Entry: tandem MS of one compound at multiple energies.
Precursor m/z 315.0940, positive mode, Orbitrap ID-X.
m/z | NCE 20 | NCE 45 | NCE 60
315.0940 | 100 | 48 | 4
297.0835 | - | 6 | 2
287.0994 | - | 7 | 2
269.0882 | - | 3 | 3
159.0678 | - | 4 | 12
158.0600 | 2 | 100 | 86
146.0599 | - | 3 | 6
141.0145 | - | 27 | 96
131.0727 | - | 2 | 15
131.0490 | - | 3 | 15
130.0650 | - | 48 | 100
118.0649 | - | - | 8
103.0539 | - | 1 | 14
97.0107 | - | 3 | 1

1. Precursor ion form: [M+H]+
2. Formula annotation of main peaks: 159.0678 C10H9NO+, 158.0600 C10H8NO+
3. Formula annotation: C17H12F2N2O2
4. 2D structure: O=C(NCc1ccc(-c2ccoc2)nc1)c1c(F)cccc1F
